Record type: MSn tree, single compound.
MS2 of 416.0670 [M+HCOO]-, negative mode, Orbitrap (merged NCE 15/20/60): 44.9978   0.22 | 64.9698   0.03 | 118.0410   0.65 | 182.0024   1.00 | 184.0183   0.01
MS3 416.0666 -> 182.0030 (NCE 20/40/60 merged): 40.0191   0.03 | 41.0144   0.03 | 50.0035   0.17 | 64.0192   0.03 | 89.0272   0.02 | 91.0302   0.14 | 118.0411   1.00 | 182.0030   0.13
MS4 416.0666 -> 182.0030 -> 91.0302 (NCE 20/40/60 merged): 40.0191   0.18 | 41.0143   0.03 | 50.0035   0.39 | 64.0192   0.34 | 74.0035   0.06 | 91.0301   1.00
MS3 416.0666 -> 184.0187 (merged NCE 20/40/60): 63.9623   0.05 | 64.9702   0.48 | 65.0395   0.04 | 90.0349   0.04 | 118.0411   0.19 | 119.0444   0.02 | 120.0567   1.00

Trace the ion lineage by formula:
C17H14N5O6S- -(C11H10N2O4)-> C6H4N3O2S-
C17H14N5O6S- -(C11H8N2O4)-> C6H6N3O2S-
FORMULA: C16H13N5O4S
SMILES: N#CCN(c1ccc2c(c1)OCCO2)S(=O)(=O)c1ccc2nncn2c1
NAME: N-(CYANOMETHYL)-N-(2,3-DIHYDRO-1,4-BENZODIOXIN-6-YL)-[1,2,4]TRIAZOLO[4,3-A]PYRIDINE-6-SULFONAMIDE
